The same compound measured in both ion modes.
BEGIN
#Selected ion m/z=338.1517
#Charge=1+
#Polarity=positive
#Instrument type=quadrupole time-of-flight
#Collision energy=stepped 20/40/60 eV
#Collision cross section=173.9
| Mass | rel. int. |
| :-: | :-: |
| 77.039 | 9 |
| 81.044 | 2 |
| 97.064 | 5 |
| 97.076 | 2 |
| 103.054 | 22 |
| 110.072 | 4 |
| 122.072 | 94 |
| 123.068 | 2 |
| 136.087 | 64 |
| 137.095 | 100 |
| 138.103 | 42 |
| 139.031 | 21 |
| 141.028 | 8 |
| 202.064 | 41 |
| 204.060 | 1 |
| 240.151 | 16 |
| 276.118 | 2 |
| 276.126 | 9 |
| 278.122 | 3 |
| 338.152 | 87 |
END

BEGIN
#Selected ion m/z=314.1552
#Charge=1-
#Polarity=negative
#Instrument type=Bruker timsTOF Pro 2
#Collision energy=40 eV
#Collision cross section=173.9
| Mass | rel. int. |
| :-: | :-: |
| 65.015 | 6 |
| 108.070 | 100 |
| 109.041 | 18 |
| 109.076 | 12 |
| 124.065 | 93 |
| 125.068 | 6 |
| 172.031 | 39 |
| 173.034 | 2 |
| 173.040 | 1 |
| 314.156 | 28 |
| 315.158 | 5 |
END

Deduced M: 315.1625 from 338.1517 as [M+Na]+; 315.1625 from 314.1552 as [M-H]-.
Formula: C14H25N3O3S
Fragments: from the [M-H]- precursor, 172.031 C6H8N2O2S-, 108.070 C6H8N2-, 65.015 C3HN2-
Smiles: CCOCC1CCCN(S(=O)(=O)c2c[nH]c(C(C)C)n2)C1
